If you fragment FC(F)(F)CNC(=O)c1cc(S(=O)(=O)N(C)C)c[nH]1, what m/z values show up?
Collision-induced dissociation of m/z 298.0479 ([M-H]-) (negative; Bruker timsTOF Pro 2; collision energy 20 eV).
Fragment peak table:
#Product m/z	relative abundance
151.031	4.7
194.074	5.5
214.994	13.6
253.998	5.1
258.035	89.9
278.042	17.7
298.048	100.0
